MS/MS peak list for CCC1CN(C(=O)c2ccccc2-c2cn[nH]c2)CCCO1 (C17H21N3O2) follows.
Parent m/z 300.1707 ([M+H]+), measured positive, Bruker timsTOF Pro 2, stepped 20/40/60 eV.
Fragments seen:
[89.039, 12%] [C7H5+]
[115.055, 3%]
[116.050, 28%] [C8H6N+]
[126.034, 2%] [C9H4N+]
[142.053, 3%] [C9H6N2+]
[143.061, 7%] [C9H7N2+]
[153.046, 35%] [C10H5N2+]
[171.056, 100%] [C10H7N2O+]
[300.172, 11%] [C17H22N3O2+]
CCS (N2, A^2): 168.4
